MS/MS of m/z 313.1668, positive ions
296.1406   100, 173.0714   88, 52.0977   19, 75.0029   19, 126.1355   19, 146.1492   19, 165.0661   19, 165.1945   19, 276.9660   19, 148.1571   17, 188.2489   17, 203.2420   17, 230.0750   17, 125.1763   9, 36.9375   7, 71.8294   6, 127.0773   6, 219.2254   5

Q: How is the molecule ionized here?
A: [M+H]+
Q: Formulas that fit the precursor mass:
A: C12H23F3N4S (-0.1 ppm), C14H21FN4O3 (-0.8 ppm), C17H20N4O2 (+2.9 ppm), C17H28OS2 (+4.4 ppm), C13H26ClFN2O3 (-6.6 ppm); 31 CHNOPSFCl formulas within 10 ppm
Q: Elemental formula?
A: C17H20N4O2
Q: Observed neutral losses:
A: H3N (ammonia) to 296.1406
Q: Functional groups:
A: amide, benzene ring, pyrazole
Q: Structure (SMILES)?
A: Cc1nn(C(C)(C)C)cc1C(=O)NCc1nc2ccccc2o1
Q: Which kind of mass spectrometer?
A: Bruker timsTOF Pro 2
Q: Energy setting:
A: 20 eV
Q: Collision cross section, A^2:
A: 241.9
